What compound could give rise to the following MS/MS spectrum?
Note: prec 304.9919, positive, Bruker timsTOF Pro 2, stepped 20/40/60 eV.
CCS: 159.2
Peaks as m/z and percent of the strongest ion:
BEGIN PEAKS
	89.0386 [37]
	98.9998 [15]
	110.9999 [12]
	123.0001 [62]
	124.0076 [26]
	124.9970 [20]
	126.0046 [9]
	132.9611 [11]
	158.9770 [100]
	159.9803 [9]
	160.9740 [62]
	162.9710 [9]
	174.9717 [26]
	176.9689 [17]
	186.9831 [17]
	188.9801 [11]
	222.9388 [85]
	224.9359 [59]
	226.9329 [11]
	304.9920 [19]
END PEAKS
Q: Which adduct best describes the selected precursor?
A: [M+H]+
Q: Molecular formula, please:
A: C11H10Cl2N2O2S
Q: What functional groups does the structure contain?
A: benzene ring, pyrazole, aryl chloride
Q: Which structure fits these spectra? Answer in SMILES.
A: Clc1cc(Cl)c(S(=O)(=O)n2ccc(C)n2)cc1C
